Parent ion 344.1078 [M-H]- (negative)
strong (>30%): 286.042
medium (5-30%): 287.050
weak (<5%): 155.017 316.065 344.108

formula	C17H19N3O3S
fragments	287.050 C14H11N2O3S-, 286.042 C14H10N2O3S-
smiles	Cc1ccc(S(=O)(=O)Nc2ccc3onc(CN(C)C)c3c2)cc1
instrument	Orbitrap ID-X
collision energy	20% (normalized)
